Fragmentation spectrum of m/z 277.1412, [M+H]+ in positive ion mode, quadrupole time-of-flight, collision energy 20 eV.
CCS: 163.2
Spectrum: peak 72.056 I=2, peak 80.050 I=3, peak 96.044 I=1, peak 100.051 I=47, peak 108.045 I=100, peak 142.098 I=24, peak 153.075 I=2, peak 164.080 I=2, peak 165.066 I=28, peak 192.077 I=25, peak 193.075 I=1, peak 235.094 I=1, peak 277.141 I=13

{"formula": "C12H16N6O2", "groups": "amide, pyridine", "smiles": "CC(C)Oc1ncccc1CNC(=O)Cn1cnnn1"}
